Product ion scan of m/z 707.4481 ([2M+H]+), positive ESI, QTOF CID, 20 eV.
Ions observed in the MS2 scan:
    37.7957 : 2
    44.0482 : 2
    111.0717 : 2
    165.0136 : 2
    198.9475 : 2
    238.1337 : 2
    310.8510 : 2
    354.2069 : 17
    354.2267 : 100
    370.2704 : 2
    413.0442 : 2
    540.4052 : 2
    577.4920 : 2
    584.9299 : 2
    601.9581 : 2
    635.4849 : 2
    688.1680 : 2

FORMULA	C20H27N5O
SMILES	Cn1cncc1CNC(=O)N1CCC2(CCN(Cc3ccccc3)C2)C1
